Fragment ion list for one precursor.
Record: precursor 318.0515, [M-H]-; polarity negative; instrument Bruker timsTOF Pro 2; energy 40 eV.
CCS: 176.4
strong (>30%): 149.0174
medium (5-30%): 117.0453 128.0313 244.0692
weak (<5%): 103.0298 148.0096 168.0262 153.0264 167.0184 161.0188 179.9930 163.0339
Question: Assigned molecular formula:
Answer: C15H11F2N3OS
Question: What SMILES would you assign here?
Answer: c1cccc2cnc(SCC(=O)Nc3ccc(F)c(F)c3)n12
